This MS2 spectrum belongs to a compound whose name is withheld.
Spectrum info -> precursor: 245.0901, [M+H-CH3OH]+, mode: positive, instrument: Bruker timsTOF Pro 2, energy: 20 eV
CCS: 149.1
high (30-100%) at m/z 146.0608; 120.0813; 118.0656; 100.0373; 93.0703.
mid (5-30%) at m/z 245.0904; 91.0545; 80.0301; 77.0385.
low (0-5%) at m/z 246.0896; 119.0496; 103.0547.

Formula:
C12H15F3N2O2
Putative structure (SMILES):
COCc1ccc(CNC(=O)NCC(F)(F)F)cc1
State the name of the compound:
1-{[4-(methoxymethyl)phenyl]methyl}-3-(2,2,2-trifluoroethyl)urea
